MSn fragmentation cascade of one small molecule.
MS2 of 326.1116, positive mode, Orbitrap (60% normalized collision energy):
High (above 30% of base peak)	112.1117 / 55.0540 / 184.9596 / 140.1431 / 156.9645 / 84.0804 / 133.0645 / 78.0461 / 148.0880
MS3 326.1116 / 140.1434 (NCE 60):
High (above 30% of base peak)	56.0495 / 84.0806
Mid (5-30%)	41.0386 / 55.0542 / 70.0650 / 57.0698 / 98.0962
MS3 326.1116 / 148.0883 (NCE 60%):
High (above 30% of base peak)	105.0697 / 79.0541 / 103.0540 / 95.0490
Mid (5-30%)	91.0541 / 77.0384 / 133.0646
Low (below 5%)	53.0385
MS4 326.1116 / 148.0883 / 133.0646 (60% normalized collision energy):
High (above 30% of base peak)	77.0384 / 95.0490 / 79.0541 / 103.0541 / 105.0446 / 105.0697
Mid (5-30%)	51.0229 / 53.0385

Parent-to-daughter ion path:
C16H25BrNO+, minus C7H7BrO gives C9H18N+
C16H25BrNO+, minus C6H13BrN gives C10H12O+, minus CH3 gives C9H9O+
Question: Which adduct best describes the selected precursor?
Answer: [M+H]+
Question: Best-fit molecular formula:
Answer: C16H24BrNO
Question: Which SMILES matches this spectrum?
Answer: C1CCN(CCCCOc2ccccc2Br)C(C)C1
Question: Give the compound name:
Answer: 2-bromophenyl 4-(2-methyl-1-piperidinyl)butyl ether
